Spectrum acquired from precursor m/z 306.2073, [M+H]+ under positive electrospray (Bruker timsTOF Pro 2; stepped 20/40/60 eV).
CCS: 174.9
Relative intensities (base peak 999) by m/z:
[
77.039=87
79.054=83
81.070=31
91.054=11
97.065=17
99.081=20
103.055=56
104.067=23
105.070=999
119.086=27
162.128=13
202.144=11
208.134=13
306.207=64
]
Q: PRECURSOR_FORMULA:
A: C18H28NO3+
Q: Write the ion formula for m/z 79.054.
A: C6H7+
Q: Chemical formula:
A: C18H27NO3
Q: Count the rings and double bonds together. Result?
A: 6
Q: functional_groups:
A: amide, benzene ring
Q: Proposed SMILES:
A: C1CCCOC1COC(C)C(=O)N(C)Cc1ccccc1C
Q: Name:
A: N-methyl-N-[(2-methylphenyl)methyl]-2-[(oxan-2-yl)methoxy]propanamide
